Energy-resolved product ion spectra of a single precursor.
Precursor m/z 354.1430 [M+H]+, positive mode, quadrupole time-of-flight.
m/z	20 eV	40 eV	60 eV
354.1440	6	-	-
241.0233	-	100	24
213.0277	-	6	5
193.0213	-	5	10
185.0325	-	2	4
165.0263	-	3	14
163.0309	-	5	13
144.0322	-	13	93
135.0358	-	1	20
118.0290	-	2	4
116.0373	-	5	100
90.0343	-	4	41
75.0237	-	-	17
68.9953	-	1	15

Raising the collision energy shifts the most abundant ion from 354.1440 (C17H19F3N3O2+) to 116.0373 (C7H4N2+).
1. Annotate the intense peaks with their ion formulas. 241.0233 C10H4F3N2O2+, 165.0263 C8H3F2N2+, 144.0322 C8H4N2O+, 116.0373 C7H4N2+, 68.9953 CF3+
2. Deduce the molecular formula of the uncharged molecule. C17H18F3N3O2
3. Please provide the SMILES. CC(C)CN(C(=O)c1ccc(-c2noc(C(F)(F)F)n2)cc1)C1CC1
